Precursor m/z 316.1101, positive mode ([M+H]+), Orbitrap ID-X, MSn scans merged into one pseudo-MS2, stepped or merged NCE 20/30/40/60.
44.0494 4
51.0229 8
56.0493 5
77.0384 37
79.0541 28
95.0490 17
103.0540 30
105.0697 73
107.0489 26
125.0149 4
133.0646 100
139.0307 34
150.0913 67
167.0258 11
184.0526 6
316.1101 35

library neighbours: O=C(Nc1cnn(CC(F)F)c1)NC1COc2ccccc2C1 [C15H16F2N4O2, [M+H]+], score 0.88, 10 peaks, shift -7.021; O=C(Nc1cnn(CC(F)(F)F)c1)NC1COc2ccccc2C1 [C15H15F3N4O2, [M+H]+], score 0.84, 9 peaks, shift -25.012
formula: C18H18ClNO2
precursor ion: C18H19ClNO2+
rdbe: 10
smiles: O=C(CCc1cccc(Cl)c1)NCC1COc2ccccc21
